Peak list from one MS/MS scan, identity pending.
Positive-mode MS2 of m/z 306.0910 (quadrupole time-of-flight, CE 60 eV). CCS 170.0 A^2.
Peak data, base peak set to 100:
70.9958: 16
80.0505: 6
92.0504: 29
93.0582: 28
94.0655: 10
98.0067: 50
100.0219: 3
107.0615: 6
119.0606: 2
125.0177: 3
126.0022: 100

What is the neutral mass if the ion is [M+H]+? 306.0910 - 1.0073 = 305.0837 Da.
53 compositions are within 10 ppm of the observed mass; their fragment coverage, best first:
C14H15N3O3S +1.0 ppm, 100%
C12H17F2N3S2 +1.7 ppm, 100%
C9H10F3N7O2 -3.6 ppm, 100%
C11H13F2N3O5 +4.6 ppm, 100%
C14H15N3O3S or C12H17F2N3S2? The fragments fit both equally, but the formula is C14H15N3O3S (+1.0 ppm, RDBE 9).
So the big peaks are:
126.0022 C5H4NOS+, loss of C9H12N2O2
98.0067 C4H4NS+, loss of C10H12N2O3
94.0655 C6H8N+, loss of C8H8N2O3S
93.0582 C6H7N+, loss of C8H9N2O3S
92.0504 C6H6N+, loss of C8H10N2O3S
Possible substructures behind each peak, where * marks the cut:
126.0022 *C(=O)c1scnc1C
98.0067 *c1scnc1C
94.0655 *Cc1cccnc1
93.0582 *Cc1cccnc1
The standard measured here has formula C14H15N3O3S and structure Cc1ncsc1C(=O)N(CCC(=O)O)Cc1cccnc1.
